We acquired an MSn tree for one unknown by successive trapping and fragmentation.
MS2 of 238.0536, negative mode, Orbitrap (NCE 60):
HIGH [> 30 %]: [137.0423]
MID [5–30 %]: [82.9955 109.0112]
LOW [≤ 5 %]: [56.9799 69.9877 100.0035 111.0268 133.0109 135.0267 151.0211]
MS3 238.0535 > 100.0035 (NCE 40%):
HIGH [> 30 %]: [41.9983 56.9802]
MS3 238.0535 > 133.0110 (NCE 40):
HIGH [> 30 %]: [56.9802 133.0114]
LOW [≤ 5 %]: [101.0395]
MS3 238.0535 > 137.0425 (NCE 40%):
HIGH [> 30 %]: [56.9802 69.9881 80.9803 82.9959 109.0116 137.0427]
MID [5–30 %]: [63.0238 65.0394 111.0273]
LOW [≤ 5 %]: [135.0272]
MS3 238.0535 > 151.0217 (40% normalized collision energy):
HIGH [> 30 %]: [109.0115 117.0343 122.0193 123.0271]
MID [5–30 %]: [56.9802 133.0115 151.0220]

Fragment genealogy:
C11H12NO3S- -(C8H10S)-> C3H2NO3-
C11H12NO3S- -(C3H7NO3)-> C8H5S-
C11H12NO3S- -(C3H3NO3)-> C8H9S-
C11H12NO3S- -(C3H5NO2)-> C8H7OS-
1. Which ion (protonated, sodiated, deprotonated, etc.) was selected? [M-H]-
2. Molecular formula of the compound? C11H13NO3S
3. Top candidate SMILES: C(NC(=O)c1cc2c(s1)CCCC2)C(=O)O
